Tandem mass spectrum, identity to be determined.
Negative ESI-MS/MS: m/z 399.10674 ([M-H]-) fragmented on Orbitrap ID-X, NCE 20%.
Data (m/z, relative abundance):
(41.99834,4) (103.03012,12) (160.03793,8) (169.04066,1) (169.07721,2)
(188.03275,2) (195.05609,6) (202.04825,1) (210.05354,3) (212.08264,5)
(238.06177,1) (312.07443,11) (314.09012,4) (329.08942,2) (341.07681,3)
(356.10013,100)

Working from [M-H]-: M = 399.10674 + 1.0073 = 400.1140 Da.
99 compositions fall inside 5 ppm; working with C20H15F3N4O2 (-1.7 ppm; RDBE 14).
Taking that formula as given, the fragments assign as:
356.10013 C19H13F3N3O-, loss of isocyanic acid (CHNO)
314.09012 C17H11F3N3-, loss of C3H3NO2
312.07443 C17H9F3N3-, loss of C3H5NO2
212.08264 C12H10N3O-, loss of C8H4F3NO
210.05354 C11H7F3N-, loss of C9H7N3O2
195.05609 C12H7N2O-, loss of C8H7F3N2O
160.03793 C7H5F3N-, loss of C13H9N3O2
103.03012 C6H3N2-, loss of C14H11F3N2O2
41.99834 CNO-, loss of C19H14F3N3O; cyanate
These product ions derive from CC(=O)C1=C(C)N(c2cccc(C(F)(F)F)c2)C(=O)NC1c1ccc(C#N)nc1, molecular formula C20H15F3N4O2.
Which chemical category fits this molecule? Trifluoromethylbenzenes
